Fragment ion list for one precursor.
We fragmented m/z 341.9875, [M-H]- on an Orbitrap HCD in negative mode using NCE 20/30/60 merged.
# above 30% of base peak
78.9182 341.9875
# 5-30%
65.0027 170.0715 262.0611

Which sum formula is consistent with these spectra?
C15H10BrN3O2
Proposed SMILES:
c1(NC(=O)c2ccc(Br)o2)cnc(-c2ccccc2)nc1
